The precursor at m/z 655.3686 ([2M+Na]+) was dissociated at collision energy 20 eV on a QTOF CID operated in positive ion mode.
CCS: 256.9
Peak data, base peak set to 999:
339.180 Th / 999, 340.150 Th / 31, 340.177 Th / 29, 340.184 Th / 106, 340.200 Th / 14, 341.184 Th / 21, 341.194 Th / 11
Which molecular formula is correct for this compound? C17H24N4O2. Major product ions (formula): 339.180 C17H24N4NaO2+. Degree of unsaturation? 8.
